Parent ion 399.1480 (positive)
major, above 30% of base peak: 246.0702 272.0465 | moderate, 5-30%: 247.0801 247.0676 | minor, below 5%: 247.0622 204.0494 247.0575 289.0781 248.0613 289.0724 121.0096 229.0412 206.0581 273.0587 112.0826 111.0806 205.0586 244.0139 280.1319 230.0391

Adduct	[M+H-CH3OH]+
Formula	C21H26N4O4S
Precursor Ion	C20H23N4O3S+
Groups	lactam; methoxy; urea; benzene ring; thiazole
Smiles	COC1(C(C)NC(=O)Nc2nc(-c3ccc4c(c3)CCC(=O)N4)cs2)CCOCC1
Name	1-[1-(4-methoxyoxan-4-yl)ethyl]-3-[4-(2-oxo-1,2,3,4-tetrahydroquinolin-6-yl)-1,3-thiazol-2-yl]urea
Instrument	Bruker timsTOF Pro 2
Collision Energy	40 eV
Ccs	203.7
